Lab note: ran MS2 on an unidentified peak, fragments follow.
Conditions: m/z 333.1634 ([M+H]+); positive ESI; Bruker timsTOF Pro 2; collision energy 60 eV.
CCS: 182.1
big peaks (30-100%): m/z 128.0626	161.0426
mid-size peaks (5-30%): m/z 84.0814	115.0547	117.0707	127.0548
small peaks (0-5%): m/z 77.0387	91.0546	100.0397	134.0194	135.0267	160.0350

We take [M+H]+, so the intact neutral weighs 333.1634 - 1.0073 = 332.1561 Da.
Within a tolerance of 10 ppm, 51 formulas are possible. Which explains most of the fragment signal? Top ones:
C9H26FN6O2PS +0.5 ppm, 97%
C18H24N2O2S +0.8 ppm, 100%
C11H21FN8OS +5.5 ppm, 100%
C20H22F2O2 -8.0 ppm, 95%
Rather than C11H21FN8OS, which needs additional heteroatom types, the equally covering C18H24N2O2S is selected (+0.8 ppm, RDBE 8).
Working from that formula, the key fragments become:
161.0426 C10H9S+, loss of C8H16N2O2
84.0814 C5H10N+, loss of C13H15NO2S; tetrahydropyridinium (piperidine type)
The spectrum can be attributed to N-[1-(1-benzothiophen-3-yl)ethyl]-4-ethoxypiperidine-1-carboxamide, C18H24N2O2S, CCOC1CCN(C(=O)NC(C)c2csc3ccccc23)CC1.
